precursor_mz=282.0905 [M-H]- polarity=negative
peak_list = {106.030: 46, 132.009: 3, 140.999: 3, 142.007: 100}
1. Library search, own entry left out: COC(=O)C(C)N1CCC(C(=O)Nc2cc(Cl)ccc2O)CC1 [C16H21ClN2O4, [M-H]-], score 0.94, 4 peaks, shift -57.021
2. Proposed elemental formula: C14H18ClNO3
3. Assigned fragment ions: 142.007 C6H5ClNO-, 106.030 C6H4NO-
4. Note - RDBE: 6
5. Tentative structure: CCC1CC(C(=O)Nc2cc(Cl)ccc2O)CCO1
6. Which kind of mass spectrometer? Bruker timsTOF Pro 2
7. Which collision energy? 60 eV
8. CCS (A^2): 166.2
